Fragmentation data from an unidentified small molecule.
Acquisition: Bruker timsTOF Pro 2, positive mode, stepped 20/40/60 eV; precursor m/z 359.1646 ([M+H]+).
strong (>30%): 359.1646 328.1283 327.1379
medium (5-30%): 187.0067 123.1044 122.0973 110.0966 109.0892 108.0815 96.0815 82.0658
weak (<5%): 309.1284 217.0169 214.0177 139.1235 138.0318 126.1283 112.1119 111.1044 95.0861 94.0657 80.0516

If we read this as [M+H]+, the neutral should be 359.1646 - 1.0073 = 358.1573 Da.
72 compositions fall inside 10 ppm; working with C16H26N2O5S (+3.0 ppm; RDBE 5).
Sub-formulas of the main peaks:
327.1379 C15H23N2O4S+, loss of methanol (CH4O)
187.0067 C7H7O4S+, loss of C9H20N2O
123.1044 C8H13N+, loss of C8H14NO5S
122.0973 C8H12N+, loss of C8H15NO5S
110.0966 C7H12N+, loss of C9H15NO5S
109.0892 C7H11N+, loss of C9H16NO5S
108.0815 C7H10N+, loss of C9H17NO5S
96.0815 C6H10N+, loss of C10H17NO5S
82.0658 C5H8N+, loss of C11H19NO5S
Bond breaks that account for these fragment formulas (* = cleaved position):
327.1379 *C(=O)c1c(C)oc(C)c1S(=O)(=O)N1CCC(CCNC)CC1
187.0067 *C(=O)c1c(C)oc(C)c1S(*)(=O)=O
110.0966 *CCC1CCN(*)CC1
109.0892 *CCC1CCN(*)CC1
Final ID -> CNCCC1CCN(S(=O)(=O)c2c(C)oc(C)c2C(=O)OC)CC1 | C16H26N2O5S
